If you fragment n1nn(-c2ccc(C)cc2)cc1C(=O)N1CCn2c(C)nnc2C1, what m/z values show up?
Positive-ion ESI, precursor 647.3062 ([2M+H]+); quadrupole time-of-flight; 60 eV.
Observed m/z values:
m/z (Th): 137.083,139.098,144.081,158.061,160.077,165.078,201.103,213.103,254.141,267.125,296.151,324.158
Int.: 38,32,26,100,62,13,19,11,27,8,27,86
